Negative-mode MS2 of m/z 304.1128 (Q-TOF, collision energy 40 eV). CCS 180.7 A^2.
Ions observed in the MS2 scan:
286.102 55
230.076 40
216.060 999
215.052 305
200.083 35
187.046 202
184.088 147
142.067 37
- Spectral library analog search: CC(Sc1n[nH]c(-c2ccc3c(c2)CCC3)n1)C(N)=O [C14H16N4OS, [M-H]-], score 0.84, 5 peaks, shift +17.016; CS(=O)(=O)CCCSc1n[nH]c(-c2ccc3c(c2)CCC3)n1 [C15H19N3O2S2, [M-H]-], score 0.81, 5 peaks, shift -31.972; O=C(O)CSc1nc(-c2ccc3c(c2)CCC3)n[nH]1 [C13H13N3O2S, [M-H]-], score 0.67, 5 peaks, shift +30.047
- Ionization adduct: [M-H]-
- exact_mass_neutral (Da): 305.1198
- Top-ranked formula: C15H19N3O2S
- For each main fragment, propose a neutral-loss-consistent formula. 286.102 C15H16N3OS-, 230.076 C12H12N3S-, 216.060 C11H10N3S-, 184.088 C11H10N3-
- In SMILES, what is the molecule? COCC(O)CSc1n[nH]c(-c2ccc3c(c2)CCC3)n1
